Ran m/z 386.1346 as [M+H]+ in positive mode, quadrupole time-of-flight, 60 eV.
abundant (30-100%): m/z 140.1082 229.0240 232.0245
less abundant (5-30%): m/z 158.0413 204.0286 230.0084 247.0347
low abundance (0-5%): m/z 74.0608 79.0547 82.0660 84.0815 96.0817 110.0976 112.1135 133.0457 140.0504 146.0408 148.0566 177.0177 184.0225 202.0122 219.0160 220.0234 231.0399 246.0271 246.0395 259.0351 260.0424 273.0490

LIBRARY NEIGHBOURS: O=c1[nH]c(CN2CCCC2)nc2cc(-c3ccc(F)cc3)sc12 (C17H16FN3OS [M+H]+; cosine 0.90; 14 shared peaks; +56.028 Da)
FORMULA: C20H20FN3O2S
FRAGMENTS: 247.0347 C12H8FN2OS+; 229.0240 C12H6FN2S+; 140.1082 C8H14NO+
SMILES: O=c1[nH]c(CN2CCOC3CCCC32)nc2cc(-c3ccc(F)cc3)sc12
